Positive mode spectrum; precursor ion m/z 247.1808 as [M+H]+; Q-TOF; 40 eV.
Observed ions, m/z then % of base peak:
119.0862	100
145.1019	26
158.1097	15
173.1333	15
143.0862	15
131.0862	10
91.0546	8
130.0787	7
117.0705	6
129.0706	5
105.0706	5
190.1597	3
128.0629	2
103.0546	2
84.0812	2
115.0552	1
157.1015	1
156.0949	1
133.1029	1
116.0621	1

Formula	C15H22N2O
Smiles	Cc1cccc(C2CCCCN2C(=O)CN)c1C
